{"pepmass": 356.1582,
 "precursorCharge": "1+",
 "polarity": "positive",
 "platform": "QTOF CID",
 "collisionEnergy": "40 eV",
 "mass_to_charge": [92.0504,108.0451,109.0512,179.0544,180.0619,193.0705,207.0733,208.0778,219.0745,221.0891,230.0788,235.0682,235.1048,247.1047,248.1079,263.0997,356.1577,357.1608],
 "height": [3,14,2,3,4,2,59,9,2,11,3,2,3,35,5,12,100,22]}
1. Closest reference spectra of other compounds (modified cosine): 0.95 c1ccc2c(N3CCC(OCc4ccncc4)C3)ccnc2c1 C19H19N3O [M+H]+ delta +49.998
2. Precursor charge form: [M+H]+
3. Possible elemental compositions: C8H22F4N7O2P (+0.1 ppm), C12H23F6N3S (-2.2 ppm), C20H19F2N3O (+3.7 ppm), C17H23F2N3OS (-5.8 ppm), C23H18FN3 (+6.9 ppm); 58 CHNOPSFCl formulas within 10 ppm
4. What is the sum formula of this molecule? C20H19F2N3O
5. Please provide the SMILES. Cc1cc(N2CCC(OCc3ccncc3)C2)c2ccc(F)c(F)c2n1
6. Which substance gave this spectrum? 7,8-difluoro-2-methyl-4-{3-[(pyridin-4-yl)methoxy]pyrrolidin-1-yl}quinoline
